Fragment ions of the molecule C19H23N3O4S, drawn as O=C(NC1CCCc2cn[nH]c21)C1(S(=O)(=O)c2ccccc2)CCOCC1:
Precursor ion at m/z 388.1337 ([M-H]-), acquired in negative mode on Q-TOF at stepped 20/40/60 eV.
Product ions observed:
mass	norm. int.
63.9630	2
77.0397	4
92.0510	8
119.0612	7
141.0015	76
149.0279	12
204.1033	100
225.0594	53
388.1337	47
